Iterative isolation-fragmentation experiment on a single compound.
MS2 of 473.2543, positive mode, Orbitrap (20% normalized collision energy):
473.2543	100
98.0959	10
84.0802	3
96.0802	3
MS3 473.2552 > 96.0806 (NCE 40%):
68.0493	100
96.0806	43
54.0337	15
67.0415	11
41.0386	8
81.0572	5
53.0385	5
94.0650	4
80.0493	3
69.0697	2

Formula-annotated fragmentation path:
C28H33N4O3+ -(C22H23N3O3)-> C6H10N+
adduct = [M+H]+
formula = C28H32N4O3
smiles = C1=CCOCc2cc(ccc2OCCN2CCCC2)Nc2nccc(n2)-c2cccc(c2)COC1
name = Pacritinib
